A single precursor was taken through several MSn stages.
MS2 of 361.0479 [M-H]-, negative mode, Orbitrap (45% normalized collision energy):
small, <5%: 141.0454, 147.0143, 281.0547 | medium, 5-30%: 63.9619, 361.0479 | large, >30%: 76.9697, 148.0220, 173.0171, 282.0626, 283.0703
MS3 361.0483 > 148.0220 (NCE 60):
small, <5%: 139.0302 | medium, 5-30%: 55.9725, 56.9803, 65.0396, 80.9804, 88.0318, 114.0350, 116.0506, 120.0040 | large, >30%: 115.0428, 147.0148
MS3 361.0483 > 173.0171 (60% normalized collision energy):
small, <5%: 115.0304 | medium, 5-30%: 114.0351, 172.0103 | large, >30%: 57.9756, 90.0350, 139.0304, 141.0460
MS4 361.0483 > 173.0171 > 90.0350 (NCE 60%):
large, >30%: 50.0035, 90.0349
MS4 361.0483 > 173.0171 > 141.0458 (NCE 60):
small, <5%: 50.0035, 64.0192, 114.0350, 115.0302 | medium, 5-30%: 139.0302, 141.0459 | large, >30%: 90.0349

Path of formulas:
C17H14FN2O2S2- -(C8H9FO2S)-> C9H5N2S- -(C3HNS)-> C6H4N-
C17H14FN2O2S2- -(C8H9FO2S)-> C9H5N2S- -(S)-> C9H5N2-
FORMULA: C17H15FN2O2S2
SMILES: CS(=O)(=O)Nc1ccc(-c2csc(Cc3ccc(F)cc3)n2)cc1
